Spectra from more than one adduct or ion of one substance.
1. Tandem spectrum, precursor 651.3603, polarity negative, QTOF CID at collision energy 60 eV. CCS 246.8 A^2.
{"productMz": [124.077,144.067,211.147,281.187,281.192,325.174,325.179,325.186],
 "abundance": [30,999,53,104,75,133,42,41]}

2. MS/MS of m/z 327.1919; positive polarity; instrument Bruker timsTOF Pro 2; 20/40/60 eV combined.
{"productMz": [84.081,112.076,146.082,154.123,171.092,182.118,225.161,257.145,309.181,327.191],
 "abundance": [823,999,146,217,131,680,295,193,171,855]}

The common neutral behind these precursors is 326.1838 from 651.3603 as [2M-H]-; 326.1846 from 327.1919 as [M+H]+.
{"formula": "C16H26N2O5", "fragments": "from the [2M-H]- precursor, 281.187 C15H25N2O3-; 211.147 C11H19N2O2-; 144.067 C6H10NO3-", "smiles": "CCCC(=O)N1CCCC(C(=O)N2CCOCC2CC(=O)O)C1"}
